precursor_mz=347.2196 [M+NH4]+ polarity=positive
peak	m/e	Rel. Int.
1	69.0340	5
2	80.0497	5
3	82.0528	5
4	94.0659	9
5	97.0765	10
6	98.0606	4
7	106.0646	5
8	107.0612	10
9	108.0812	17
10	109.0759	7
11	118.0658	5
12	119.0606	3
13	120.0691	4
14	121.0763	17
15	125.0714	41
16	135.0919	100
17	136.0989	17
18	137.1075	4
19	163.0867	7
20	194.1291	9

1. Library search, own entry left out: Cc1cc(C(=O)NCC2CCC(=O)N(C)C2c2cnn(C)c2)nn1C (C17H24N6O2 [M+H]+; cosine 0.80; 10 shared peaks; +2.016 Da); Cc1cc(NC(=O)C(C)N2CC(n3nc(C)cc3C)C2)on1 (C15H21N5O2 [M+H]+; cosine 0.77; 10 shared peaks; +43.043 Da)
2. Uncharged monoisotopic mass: 329.1852
3. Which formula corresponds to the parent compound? C17H23N5O2
4. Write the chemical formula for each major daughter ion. 135.0919 C8H11N2+; 125.0714 C6H9N2O+; 121.0763 C7H9N2+
5. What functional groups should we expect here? amide; urea; benzene ring; piperidine; imidazole
6. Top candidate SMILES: c12ccccc1[nH]c(CCCNC(=O)N1CCC(C(N)=O)CC1)n2
7. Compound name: N1-[3-(1H-1,3-benzodiazol-2-yl)propyl]piperidine-1,4-dicarboxamide
8. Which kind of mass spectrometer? Bruker timsTOF Pro 2
9. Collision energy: 60 eV
10. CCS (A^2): 182.8
